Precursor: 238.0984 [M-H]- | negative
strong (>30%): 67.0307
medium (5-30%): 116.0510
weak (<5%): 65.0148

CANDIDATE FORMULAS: C14H13N3O (-0.8 ppm), C6H17N5O3S (+1.9 ppm), C11H14FN3O2 (-5.6 ppm), C13H18ClNO (-8.4 ppm), C7H18N3O4P (+9.1 ppm); 10 CHNOPSFCl formulas within 10 ppm
FORMULA: C14H13N3O
FRAGMENTS: 116.0510 C8H6N-, 67.0307 C3H3N2-
RDBE: 10
SMILES: C#Cc1cccc(NC(=O)CCn2cccn2)c1
INSTRUMENT: Bruker timsTOF Pro 2
COLLISION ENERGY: 40 eV
CCS: 157.9
